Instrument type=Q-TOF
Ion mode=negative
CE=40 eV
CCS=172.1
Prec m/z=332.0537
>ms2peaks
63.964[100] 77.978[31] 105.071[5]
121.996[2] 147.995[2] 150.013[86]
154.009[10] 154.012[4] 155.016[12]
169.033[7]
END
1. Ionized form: [M-H]-
2. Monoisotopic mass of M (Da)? 333.0606
3. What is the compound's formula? C15H15N3O2S2
4. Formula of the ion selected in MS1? C15H14N3O2S2-
5. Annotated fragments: 169.033 C8H9O2S-; 155.016 C7H7O2S-; 150.013 C6H4N3S-; 77.978 CH2O2S-; 63.964 O2S-
6. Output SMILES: N(CCS(=O)(=O)Cc1ccccc1)c1ncnc2sccc12
7. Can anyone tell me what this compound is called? N-(2-phenylmethanesulfonylethyl)thieno[2,3-d]pyrimidin-4-amine
